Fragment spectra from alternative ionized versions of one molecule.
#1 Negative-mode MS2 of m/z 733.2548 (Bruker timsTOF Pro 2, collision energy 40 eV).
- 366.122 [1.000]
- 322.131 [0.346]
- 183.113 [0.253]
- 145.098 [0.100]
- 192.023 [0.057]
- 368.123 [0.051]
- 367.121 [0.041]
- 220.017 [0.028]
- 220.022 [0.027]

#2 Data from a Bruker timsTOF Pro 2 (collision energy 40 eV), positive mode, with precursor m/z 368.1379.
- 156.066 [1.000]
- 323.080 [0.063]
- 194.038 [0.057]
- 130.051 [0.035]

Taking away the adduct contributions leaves 367.1310 from 733.2548 as [2M-H]-; 367.1306 from 368.1379 as [M+H]+.
Question: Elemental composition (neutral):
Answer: C17H22ClN3O4
Question: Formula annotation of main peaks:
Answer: from the [M+H]+ precursor, 323.080 C15H16ClN2O4+; 194.038 C10H9ClNO+; 156.066 C7H10NO3+; 130.051 C5H8NO3+
Question: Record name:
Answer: 2-{1-[1-(2-chlorophenyl)-5-oxopyrrolidin-3-yl]-N-[2-(dimethylamino)ethyl]formamido}acetic acid
Question: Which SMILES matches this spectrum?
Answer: CN(C)CCN(CC(=O)O)C(=O)C1CC(=O)N(c2ccccc2Cl)C1
